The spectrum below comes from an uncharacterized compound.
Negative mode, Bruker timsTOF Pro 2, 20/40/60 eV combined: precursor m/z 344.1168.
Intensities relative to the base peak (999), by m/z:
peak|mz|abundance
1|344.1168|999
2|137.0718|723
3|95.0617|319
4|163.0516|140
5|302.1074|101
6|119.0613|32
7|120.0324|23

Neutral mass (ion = [M-H]-): 344.1168 + 1.0073 = 345.1241 Da.
Taking C18H20ClN3O2 from the 62 candidates at 10 ppm (-1.0 ppm error, RDBE 10).
Breaking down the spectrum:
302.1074 C16H17ClN3O-, loss of ketene (C2H2O)
163.0516 C8H7N2O2-, loss of C10H12ClN
137.0718 C7H9N2O-, loss of C11H10ClNO
119.0613 C7H7N2-, loss of C11H12ClNO2
95.0617 C5H7N2-, loss of C13H12ClNO2
Record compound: N-[3-(3-chlorophenyl)cyclobutyl]-4-acetamido-2-methyl-1H-pyrrole-3-carboxamide [C18H20ClN3O2] Cc1[nH]cc(NC(C)=O)c1C(=O)NC1CC(c2cccc(Cl)c2)C1
